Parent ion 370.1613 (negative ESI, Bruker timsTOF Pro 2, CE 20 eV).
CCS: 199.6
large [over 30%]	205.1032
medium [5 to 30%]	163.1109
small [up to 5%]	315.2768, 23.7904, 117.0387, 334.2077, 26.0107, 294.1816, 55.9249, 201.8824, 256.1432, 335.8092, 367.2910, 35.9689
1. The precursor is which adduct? [M-H]-
2. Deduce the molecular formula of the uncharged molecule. C17H26FN3O3S
3. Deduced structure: CCCS(=O)(=O)NC1CCN(C(=O)NCc2ccc(C)c(F)c2)CC1
